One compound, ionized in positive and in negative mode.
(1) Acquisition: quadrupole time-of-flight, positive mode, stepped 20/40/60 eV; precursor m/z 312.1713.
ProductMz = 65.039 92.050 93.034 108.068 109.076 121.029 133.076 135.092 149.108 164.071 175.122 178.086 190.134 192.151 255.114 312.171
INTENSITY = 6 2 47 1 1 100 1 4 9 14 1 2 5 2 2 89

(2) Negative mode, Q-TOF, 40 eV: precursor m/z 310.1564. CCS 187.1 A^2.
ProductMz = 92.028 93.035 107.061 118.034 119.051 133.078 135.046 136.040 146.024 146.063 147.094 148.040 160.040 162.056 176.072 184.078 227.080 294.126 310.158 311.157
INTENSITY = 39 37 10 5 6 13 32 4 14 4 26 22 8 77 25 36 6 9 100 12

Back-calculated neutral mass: 311.1640 from 312.1713 as [M+H]+; 311.1637 from 310.1564 as [M-H]-.
So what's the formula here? C18H21N3O2
Determine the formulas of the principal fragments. from the [M-H]- precursor, 184.078 C12H10NO-, 162.056 C9H8NO2-, 147.094 C9H11N2-, 135.046 C8H7O2-, 93.035 C6H5O-
Structure, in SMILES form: O=C(c1cccc(O)c1)N1CCN(c2cccc(C)n2)CC1C
